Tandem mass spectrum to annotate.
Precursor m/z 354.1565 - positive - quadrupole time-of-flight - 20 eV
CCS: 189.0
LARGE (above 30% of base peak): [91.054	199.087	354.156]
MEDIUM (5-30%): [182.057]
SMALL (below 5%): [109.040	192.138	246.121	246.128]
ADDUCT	[M+H]+
NEUTRAL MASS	353.1488
FORMULA	C18H19N5O3
RDBE	12
SMILES	Cc1c(C(=O)N2CCC3(C2)NC(=O)NC3=O)cnn1Cc1ccccc1
